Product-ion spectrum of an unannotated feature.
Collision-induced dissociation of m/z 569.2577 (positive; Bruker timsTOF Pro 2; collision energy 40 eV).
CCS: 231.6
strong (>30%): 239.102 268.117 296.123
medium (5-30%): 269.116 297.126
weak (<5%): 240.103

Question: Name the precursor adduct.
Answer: [2M+Na]+
Question: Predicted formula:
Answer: C12H15N7O
Question: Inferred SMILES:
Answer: O=C(c1cc2n(n1)CCC2)N1CCCC1c1nnn[nH]1
